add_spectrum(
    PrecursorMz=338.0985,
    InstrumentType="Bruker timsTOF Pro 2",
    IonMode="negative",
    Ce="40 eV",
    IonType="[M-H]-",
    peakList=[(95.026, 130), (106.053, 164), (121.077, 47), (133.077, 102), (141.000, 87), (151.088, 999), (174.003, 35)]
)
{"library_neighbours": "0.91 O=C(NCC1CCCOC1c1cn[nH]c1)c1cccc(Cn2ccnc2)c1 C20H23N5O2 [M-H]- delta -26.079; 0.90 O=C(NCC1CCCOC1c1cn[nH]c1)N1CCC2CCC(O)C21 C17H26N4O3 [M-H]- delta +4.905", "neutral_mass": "339.1053", "formula": "C15H18FN3O3S", "fragments": "174.003 C6H5FNO2S-, 151.088 C8H11N2O-, 133.077 C8H9N2-, 121.077 C7H9N2-", "smiles": "C1(c2cn[nH]c2)OCCCC1CNS(=O)(=O)c1ccccc1F", "name": "2-fluoro-N-{[(2R,3S)-2-(1H-pyrazol-4-yl)oxan-3-yl]methyl}benzene-1-sulfonamide"}
